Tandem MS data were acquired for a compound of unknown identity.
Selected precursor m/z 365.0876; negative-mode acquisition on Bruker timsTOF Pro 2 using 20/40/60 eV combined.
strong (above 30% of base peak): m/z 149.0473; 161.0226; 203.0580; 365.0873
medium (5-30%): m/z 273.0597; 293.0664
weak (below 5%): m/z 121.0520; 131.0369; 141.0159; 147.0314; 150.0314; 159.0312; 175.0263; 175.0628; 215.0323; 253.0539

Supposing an [M-H]- ion, M works out to 365.0876 + 1.0073 = 366.0949 Da.
Mass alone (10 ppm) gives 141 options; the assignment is C16H13F3N4O3, error +2.5 ppm, RDBE 11.
MS2 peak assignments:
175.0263 C7H3N4O2-, loss of C9H9F3O
161.0226 C7H4F3O-, loss of C9H8N4O2
159.0312 C7H3N4O-, loss of C9H9F3O2
149.0473 C6H5N4O-, loss of C10H7F3O2
121.0520 C5H5N4-, loss of C11H7F3O3
Cleavage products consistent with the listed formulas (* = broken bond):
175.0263 *C(=O)Nc1nnc(-c2ccoc2)[nH]1
161.0226 *Oc1ccccc1C(F)(F)F
149.0473 *Nc1nnc(-c2ccoc2)[nH]1
Verdict: N-[5-(furan-3-yl)-4H-1,2,4-triazol-3-yl]-2-[2-(trifluoromethyl)phenoxy]propanamide, formula C16H13F3N4O3, SMILES CC(Oc1ccccc1C(F)(F)F)C(=O)Nc1nnc(-c2ccoc2)[nH]1.
